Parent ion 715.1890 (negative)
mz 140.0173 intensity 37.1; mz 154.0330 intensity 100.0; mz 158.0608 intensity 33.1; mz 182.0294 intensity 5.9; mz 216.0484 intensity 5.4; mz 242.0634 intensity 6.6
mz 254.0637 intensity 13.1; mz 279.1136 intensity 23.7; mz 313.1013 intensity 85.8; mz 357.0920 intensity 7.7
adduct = [2M-H]-
formula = C18H18N2O4S
fragments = 313.1013 C17H17N2O2S-, 158.0608 C10H8NO-, 154.0330 C7H8NOS-, 140.0173 C6H6NOS-
name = 2-[5-(acetamidomethyl)thiophene-2-carbonyl]-1,2,3,4-tetrahydroisoquinoline-3-carboxylic acid
smiles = c1cc(C(=O)N2Cc3ccccc3CC2C(=O)O)sc1CNC(C)=O
instrument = Bruker timsTOF Pro 2
collision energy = 60 eV
ccs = 265.4
